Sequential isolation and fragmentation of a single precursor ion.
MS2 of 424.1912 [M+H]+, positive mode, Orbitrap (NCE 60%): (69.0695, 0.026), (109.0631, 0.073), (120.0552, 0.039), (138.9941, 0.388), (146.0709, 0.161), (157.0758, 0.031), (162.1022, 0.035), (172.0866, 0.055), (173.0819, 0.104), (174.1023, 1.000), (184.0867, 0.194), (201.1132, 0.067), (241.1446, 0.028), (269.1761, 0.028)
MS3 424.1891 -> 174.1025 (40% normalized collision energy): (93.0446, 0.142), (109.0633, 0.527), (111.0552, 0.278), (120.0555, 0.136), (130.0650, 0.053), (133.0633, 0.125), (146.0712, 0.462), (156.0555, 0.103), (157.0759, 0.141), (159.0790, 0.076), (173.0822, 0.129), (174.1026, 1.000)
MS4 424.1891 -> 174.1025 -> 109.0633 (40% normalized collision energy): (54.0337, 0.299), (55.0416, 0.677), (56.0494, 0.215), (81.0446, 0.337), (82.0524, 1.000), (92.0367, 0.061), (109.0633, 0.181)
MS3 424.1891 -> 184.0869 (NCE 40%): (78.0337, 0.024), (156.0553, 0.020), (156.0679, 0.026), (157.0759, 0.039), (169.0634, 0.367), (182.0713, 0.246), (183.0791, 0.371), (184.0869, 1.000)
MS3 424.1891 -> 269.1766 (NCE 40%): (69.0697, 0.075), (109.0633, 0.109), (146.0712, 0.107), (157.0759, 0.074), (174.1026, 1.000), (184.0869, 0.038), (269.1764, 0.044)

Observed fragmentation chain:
C23H27ClN5O+ -(C13H15ClN2O)-> C10H12N3+
C23H27ClN5O+ -(C12H17ClN2O)-> C11H10N3+
C23H27ClN5O+ -(C7H6ClNO)-> C16H21N4+
Assigned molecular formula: C23H26ClN5O. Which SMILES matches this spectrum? O=C(c1ccccc1Cl)N1CCC2(CC1)Nc1cccnc1N=C2NC1CCCC1. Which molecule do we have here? 1-(2-CHLOROBENZOYL)-N-CYCLOPENTYL-1'H-SPIRO[PIPERIDINE-4,2'-PYRIDO[2,3-B]PYRAZIN]-3'-AMINE.
